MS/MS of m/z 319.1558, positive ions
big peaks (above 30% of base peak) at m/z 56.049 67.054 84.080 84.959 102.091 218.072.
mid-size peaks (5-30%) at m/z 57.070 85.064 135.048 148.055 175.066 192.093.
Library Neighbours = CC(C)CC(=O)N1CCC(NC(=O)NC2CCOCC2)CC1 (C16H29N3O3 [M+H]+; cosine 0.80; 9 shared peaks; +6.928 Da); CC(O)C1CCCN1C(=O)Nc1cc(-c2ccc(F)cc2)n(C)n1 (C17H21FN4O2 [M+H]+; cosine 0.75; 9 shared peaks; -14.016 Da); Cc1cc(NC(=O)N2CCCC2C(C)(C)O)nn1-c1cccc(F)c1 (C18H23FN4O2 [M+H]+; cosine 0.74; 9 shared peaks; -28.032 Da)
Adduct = [M+H]+
Candidate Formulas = C16H27FOS2 (-0.7 ppm), C19H18N4O (+1.5 ppm), C12H24F2O7 (-1.5 ppm), C16H19FN4O2 (-2.1 ppm); 20 CHNOPSFCl formulas within 5 ppm
Formula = C16H19FN4O2
Fragments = 218.072 C11H9FN3O+; 192.093 C10H11FN3+; 102.091 C5H12NO+; 85.064 C5H9O+; 84.080 C5H10N+; 67.054 C5H7+; 57.070 C4H9+; 56.049 C3H6N+
Rdbe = 9
Groups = alcohol, urea, benzene ring, pyrrolidine, pyrazole, aryl fluoride
Smiles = Cn1nc(NC(=O)N2CCCC2CO)cc1-c1ccc(F)cc1
Instrument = Orbitrap ID-X
Collision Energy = 60% (normalized)
